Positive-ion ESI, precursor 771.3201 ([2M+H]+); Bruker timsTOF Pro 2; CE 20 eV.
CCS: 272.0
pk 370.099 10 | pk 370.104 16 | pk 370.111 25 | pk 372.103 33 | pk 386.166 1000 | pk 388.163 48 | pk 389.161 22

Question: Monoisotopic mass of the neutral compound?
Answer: 385.1572
Question: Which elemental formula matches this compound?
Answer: C19H23N5O2S
